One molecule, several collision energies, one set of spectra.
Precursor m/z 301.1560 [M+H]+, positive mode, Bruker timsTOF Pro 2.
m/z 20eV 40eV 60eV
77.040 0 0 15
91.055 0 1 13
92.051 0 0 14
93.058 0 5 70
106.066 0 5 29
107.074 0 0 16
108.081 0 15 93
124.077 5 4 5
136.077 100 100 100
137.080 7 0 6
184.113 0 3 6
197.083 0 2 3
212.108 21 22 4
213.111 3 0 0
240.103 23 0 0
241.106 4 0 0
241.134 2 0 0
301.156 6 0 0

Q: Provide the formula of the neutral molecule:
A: C17H20N2O3
Q: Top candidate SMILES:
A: COC(C(=O)NCc1c(C)cc(C)[nH]c1=O)c1ccccc1
